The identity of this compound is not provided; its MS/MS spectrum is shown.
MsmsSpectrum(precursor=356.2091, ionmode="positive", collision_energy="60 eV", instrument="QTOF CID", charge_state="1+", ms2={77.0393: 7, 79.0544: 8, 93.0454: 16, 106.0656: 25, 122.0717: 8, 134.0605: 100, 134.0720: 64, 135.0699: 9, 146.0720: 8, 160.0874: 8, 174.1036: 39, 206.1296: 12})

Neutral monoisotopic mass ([M+H]+): 356.2091 - 1.0073 = 355.2018 Da
10 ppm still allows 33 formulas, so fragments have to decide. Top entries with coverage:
C16H26FN5O3 -0.4 ppm, 100%
C19H25N5O2 +2.8 ppm, 100%
C14H26ClN9 +5.2 ppm, 100%
Equal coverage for C19H25N5O2 and C14H26ClN9 in the MS/MS; the formula we report is C19H25N5O2 (+2.8 ppm, RDBE 10).
Given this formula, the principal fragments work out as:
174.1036 C10H12N3+, loss of C9H14N2O2
134.0720 C7H8N3+, loss of C12H18N2O2
134.0605 C8H8NO+, loss of C11H18N4O
106.0656 C7H8N+, loss of C12H18N4O2
93.0454 C5H5N2+, loss of C14H21N3O2
Annotated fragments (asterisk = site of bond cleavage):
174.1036 *CC1CC(*)CN1c1cc(C)ncn1
134.0605 *C(=O)Cc1ccncc1C
106.0656 *Cc1ccncc1C
93.0454 *c1cc(C)ncn1
It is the C19H25N5O2 compound drawn as C1C(OC)CC(CNC(=O)Cc2ccncc2C)N1c1cc(C)ncn1.
